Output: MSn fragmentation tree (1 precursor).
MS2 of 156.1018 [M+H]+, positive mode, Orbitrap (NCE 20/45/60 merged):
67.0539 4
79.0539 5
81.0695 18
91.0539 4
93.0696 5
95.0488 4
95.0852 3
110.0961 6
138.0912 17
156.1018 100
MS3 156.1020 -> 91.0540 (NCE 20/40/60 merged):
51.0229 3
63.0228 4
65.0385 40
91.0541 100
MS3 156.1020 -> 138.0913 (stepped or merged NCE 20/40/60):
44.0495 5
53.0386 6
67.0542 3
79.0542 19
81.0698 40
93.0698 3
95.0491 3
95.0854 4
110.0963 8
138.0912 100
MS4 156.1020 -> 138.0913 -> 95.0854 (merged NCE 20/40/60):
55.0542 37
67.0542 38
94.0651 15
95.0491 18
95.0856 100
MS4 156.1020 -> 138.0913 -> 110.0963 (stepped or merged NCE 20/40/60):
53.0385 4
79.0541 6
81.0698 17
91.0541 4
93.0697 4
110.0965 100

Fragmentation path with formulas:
C8H14NO2+ -(CH7NO2)-> C7H7+
C8H14NO2+ -(H2O)-> C8H12NO+ -(CHNO)-> C7H11+
C8H14NO2+ -(H2O)-> C8H12NO+ -(CO)-> C7H12N+
Question: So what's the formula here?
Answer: C8H13NO2
Question: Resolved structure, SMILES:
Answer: O=C(O)C1C2CCC1CNC2
Question: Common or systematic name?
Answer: 3-AZABICYCLO[3.2.1]OCTANE-8-CARBOXYLIC ACID
